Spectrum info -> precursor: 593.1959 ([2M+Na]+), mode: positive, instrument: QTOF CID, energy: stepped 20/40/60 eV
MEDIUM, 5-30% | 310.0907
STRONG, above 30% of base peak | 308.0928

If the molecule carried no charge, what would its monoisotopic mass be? 285.1035
Which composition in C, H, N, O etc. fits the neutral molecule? C13H19NO4S
What's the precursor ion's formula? C26H38N2NaO8S2+
Q: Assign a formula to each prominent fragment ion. 308.0928 C13H19NNaO4S+
